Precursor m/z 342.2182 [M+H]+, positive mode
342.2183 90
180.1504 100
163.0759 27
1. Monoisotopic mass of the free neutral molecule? 341.2103
2. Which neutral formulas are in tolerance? C20H27N3O2 (+1.7 ppm), C10H28FN9OS (-3.6 ppm), C14H29F2N3O4 (-5.0 ppm), C13H24FN9O (+6.3 ppm), C16H23N9 (+9.6 ppm); 28 CHNOPSFCl formulas within 10 ppm
3. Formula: C20H27N3O2
4. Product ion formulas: 180.1504 C10H18N3+, 163.0759 C10H11O2+
5. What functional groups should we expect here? amide; phenol; benzene ring; piperidine; pyrazole
6. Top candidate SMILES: CCn1cc(C2CCN(C(=O)c3ccc(C(C)C)cc3O)CC2)cn1
7. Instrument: Bruker timsTOF Pro 2
8. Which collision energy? 20 eV
9. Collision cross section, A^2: 188.8
